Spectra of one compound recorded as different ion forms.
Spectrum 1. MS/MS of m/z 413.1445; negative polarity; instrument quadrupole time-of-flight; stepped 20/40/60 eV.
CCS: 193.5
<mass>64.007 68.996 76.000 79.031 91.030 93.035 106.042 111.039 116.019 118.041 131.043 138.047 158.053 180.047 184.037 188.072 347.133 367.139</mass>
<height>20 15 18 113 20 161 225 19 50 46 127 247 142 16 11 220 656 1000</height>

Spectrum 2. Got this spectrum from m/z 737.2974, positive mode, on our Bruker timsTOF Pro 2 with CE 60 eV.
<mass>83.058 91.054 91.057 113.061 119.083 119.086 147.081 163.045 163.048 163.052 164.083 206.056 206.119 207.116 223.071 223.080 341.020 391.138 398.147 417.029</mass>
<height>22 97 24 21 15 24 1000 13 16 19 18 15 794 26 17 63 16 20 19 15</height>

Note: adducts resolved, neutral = 368.1463 from 413.1445 as [M+HCOO]-, 368.1451 from 737.2974 as [2M+H]+.
Elemental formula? C17H19F3N4O2. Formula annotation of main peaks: from the [2M+H]+ precursor, 223.080 C7H10F3N4O+; 147.081 C10H11O+; 91.054 C7H7+. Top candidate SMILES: Cn1cc(C(NC(=O)NC2CCCOc3ccccc32)C(F)(F)F)cn1.
